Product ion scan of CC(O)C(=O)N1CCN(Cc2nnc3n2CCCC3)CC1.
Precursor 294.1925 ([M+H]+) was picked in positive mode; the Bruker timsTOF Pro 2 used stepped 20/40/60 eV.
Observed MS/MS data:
strong (>30%): 171.1135 [C8H15N2O2+] 294.1933 [C14H24N5O2+]
medium (5-30%): 70.0660 [C4H8N+] 99.0922 [C5H11N2+] 222.1721 [C11H20N5+]
weak (<5%): 82.0660 [C5H8N+] 84.0689 [C4H8N2+] 97.0766 [C5H9N2+] 116.0711 [C5H10NO2+] 124.0874 [C6H10N3+] 136.0875 [C7H10N3+] 142.0869 [C7H12NO2+]
CCS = 168.0
